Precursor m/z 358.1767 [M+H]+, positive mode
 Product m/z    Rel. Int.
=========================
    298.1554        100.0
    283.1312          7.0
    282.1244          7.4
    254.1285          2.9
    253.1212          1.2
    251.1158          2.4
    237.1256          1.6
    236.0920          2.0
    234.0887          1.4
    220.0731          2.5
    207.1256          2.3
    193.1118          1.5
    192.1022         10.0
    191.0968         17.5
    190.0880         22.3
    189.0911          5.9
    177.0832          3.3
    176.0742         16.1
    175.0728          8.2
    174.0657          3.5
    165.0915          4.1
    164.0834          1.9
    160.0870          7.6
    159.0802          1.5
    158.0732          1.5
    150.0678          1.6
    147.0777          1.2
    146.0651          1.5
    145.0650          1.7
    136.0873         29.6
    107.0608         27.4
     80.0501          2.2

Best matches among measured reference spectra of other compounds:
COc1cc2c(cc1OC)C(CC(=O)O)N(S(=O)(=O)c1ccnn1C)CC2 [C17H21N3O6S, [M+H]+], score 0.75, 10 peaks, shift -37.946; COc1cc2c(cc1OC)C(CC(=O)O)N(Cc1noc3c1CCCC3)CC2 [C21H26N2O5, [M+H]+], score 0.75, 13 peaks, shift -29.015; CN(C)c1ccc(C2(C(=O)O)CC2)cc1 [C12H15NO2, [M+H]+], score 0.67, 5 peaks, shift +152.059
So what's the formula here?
C19H23N3O4
Predicted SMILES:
COc1cc2c(cc1OC)C(CC(=O)O)N(Cc1nccnc1C)CC2
What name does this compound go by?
2-{6,7-dimethoxy-2-[(3-methylpyrazin-2-yl)methyl]-1,2,3,4-tetrahydroisoquinolin-1-yl}acetic acid
Instrument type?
Bruker timsTOF Pro 2
Energy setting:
40 eV
CCS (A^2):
187.2
